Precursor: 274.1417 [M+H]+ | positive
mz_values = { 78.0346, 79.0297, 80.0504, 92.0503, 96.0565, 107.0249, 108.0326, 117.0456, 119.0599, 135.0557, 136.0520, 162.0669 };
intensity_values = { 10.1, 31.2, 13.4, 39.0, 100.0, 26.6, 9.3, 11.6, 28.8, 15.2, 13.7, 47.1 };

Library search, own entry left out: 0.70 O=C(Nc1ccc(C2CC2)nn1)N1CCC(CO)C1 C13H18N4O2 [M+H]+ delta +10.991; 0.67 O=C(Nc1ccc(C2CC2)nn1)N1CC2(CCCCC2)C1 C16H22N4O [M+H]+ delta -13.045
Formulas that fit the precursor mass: C14H18F3NO (+1.4 ppm), C9H16FN7O2 (-1.9 ppm), C12H15N7O (+2.3 ppm), C7H21FN5O3P (-8.0 ppm); 17 CHNOPSFCl formulas within 10 ppm
Deduce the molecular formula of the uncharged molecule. C12H15N7O
Formula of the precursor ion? C12H16N7O+
IHD? 9
Which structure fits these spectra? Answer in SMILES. CC(NC(=O)Nc1ccc(C2CC2)nn1)c1nc[nH]n1
MS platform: Bruker timsTOF Pro 2
Which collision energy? 60 eV
Collision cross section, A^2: 164.0
